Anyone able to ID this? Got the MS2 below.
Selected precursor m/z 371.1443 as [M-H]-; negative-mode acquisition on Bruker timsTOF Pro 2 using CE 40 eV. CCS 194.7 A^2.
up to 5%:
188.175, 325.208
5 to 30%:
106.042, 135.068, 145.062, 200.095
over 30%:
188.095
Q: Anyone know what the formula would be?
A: C18H18F2N6O
Q: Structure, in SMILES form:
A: CCc1nnc(C2CN(C(=O)c3cc(C)c(F)cc3F)Cc3c[nH]nc32)[nH]1
